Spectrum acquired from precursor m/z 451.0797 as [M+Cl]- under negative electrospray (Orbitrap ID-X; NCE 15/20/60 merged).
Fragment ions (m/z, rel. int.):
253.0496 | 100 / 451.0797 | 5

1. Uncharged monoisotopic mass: 416.1107
2. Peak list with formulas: 253.0496 C15H9O4-
3. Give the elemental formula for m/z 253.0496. C15H9O4-
4. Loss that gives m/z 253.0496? C6H11ClO5
5. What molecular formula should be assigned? C21H20O9
6. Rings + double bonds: 12
7. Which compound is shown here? Daidzin
8. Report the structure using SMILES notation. OCC1OC(Oc2ccc3c(=O)c(-c4ccc(O)cc4)coc3c2)C(O)C(O)C1O
9. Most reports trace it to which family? Fabaceae
